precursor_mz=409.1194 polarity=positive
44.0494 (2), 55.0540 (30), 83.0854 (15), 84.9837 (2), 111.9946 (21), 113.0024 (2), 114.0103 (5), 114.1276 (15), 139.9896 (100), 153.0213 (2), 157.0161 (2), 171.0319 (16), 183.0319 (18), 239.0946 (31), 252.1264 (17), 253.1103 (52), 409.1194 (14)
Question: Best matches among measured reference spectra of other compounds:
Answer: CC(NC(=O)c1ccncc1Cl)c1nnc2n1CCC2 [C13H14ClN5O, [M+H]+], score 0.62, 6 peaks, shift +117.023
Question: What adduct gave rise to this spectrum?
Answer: [M+H]+
Question: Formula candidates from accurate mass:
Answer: C19H22Cl2N4O2 (+0.3 ppm), C21H23F2O2PS (-0.8 ppm), C28H15F3 (-1.1 ppm), C16H21N6O3PS (-3.0 ppm), C9H23Cl2FN10OS (-4.1 ppm); 106 CHNOPSFCl formulas within 5 ppm
Question: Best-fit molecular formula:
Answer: C19H22Cl2N4O2
Question: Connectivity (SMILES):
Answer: CC(C)CC(CN(C)C(=O)c1ccncc1Cl)NC(=O)c1ccncc1Cl
Question: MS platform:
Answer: Orbitrap ID-X
Question: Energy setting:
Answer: merged NCE 20/30/60
